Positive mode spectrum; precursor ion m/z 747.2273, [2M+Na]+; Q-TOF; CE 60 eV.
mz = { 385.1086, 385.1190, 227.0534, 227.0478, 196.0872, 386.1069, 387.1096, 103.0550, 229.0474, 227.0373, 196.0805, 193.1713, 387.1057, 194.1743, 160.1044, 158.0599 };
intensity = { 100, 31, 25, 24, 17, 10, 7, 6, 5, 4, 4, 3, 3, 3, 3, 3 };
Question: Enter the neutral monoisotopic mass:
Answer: 362.1201
Question: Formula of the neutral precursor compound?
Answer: C20H18N4OS
Question: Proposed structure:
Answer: c1(-c2ccccc2)cnc(CSc2nnc(C)n2Cc2ccccc2)o1
Question: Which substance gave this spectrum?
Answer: 4-benzyl-3-methyl-5-{[(5-phenyl-1,3-oxazol-2-yl)methyl]sulfanyl}-4H-1,2,4-triazole
